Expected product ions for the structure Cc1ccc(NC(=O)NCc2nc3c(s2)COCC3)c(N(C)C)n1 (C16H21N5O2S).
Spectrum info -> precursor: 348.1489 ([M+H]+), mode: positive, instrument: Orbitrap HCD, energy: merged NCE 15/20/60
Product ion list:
108.0678 = 3 [C6H8N2+] | 134.0709 = 6 [C7H8N3+] | 135.0549 = 14 [C7H7N2O+] | 135.0787 = 8 [C7H9N3+] | 148.0865 = 2 [C8H10N3+] | 150.1022 = 3 [C8H12N3+] | 154.0318 = 4 [C7H8NOS+] | 163.0736 = 38 [C8H9N3O+] | 171.0585 = 12 [C7H11N2OS+] | 178.0973 = 100 [C9H12N3O+] | 348.1483 = 6 [C16H22N5O2S+]
